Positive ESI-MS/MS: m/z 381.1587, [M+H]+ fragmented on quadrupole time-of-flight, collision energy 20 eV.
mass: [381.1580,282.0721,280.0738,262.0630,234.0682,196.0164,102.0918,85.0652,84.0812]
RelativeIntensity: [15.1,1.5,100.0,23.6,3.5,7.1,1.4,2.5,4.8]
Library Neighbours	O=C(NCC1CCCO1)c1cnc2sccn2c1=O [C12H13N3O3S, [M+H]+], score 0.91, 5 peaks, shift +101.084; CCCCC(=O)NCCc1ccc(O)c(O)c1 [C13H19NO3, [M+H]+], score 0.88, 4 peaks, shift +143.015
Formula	C19H25ClN2O4
Fragments	280.0738 C14H15ClNO3+, 262.0630 C14H13ClNO2+, 196.0164 C9H7ClNO2+
Smiles	CC1(CO)CCN1C(=O)Cc1c(Cl)cccc1C(=O)N1CCC1(C)CO
